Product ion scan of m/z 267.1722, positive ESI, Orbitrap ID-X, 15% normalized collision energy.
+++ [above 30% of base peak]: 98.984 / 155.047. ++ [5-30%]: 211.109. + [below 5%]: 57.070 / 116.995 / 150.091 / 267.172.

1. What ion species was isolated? [M+H]+
2. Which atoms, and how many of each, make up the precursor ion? C12H28O4P+
3. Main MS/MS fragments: 211.109 C8H20O4P+; 155.047 C4H12O4P+
4. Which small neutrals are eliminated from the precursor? C4H8 (butene) to 211.109
5. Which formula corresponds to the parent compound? C12H27O4P
6. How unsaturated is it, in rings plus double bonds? 0
7. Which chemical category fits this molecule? Organic acids and derivatives / Organic phosphoric acids and derivatives
8. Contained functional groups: phosphate
9. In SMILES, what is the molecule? CCCCOP(=O)(OCCCC)OCCCC
10. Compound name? Tributyl phosphate
